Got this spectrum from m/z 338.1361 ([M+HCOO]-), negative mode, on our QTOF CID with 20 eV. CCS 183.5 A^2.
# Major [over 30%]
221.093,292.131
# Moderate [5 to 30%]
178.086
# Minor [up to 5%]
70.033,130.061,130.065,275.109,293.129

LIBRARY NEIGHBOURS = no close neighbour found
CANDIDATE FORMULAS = C14H19N3O4 (+1.2 ppm), C17H18F3N (-4.2 ppm), C12H24NO5P (-4.5 ppm), C14H19F4NO (-8.1 ppm); 20 CHNOPSFCl formulas within 10 ppm
FORMULA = C14H19N3O4
FRAGMENTS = 292.131 C14H18N3O4-; 221.093 C11H13N2O3-; 178.086 C10H12NO2-
SMILES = COc1cccc2c1OCC(NC(=O)NCCC(N)=O)C2
